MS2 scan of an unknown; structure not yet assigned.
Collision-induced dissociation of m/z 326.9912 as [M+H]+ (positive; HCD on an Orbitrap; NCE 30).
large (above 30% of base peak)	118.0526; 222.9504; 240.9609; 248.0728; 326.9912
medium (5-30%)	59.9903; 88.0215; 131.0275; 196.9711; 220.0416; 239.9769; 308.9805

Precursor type [M+H]+; M(neutral) = 326.9912 - 1.0073 = 325.9839 Da.
The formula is C11H11BrN4OS (+0.7 ppm, RDBE 8).
With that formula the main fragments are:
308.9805 C11H10BrN4S+, loss of water (H2O)
248.0728 C11H12N4OS+, loss of a bromine radical (Br)
220.0416 C9H8N4OS+, loss of C2H4Br
So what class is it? Aryl thioethers
Formula C11H11BrN4OS - structure CCSc1nc(=O)c(-c2cc(Br)ccc2N)n[nH]1.
